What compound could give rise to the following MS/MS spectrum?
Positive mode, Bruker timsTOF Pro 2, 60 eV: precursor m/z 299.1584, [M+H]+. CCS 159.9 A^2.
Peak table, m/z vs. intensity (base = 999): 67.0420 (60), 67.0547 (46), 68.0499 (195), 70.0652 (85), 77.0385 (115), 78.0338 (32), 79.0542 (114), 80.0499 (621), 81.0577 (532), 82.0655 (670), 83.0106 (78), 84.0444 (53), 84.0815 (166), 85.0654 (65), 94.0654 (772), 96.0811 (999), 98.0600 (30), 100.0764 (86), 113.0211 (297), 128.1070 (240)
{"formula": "C12H21F3N2O3", "groups": "amide; methoxy; tertiary amine; pyrrolidine; trifluoromethyl", "smiles": "COC1CC(CN(C)C(=O)COCC(F)(F)F)N(C)C1", "name": "N-{[(2S,4S)-4-methoxy-1-methylpyrrolidin-2-yl]methyl}-N-methyl-2-(2,2,2-trifluoroethoxy)acetamide"}
